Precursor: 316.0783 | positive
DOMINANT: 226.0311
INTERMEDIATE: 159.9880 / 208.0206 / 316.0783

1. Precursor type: [M+H]+
2. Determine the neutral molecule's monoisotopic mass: 315.0707
3. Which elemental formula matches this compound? C17H11F2NO3
4. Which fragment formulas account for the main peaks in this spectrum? 208.0206 C10H4F2NO2+
5. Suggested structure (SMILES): COc1ccc(C(=O)c2c[nH]c3cc(F)c(F)cc3c2=O)cc1
6. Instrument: Orbitrap ID-X
7. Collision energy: 20% (normalized)
